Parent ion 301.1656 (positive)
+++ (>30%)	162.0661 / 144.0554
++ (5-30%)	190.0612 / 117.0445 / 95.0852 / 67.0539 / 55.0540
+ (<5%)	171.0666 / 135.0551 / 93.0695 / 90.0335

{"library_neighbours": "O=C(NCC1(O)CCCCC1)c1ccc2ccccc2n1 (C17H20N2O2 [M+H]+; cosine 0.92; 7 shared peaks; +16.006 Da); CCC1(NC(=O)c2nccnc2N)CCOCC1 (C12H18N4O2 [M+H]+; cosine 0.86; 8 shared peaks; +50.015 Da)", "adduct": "[M+H]+", "candidate_formulas": "C16H28OS2 (+0.6 ppm), C16H20N4O2 (-1.0 ppm), C13H24ClF3N2 (+1.0 ppm); 15 CHNOPSFCl formulas within 5 ppm", "formula": "C16H20N4O2", "fragments": "144.0554 C8H6N3+; 117.0445 C7H5N2+; 95.0852 C7H11+; 67.0539 C5H7+; 55.0540 C4H7+", "rdbe": "9", "smiles": "O=C(NC1CCC(CO)CC1)c1ccc(-c2cn[nH]c2)cn1", "instrument": "Orbitrap ID-X", "collision_energy": "NCE 60"}
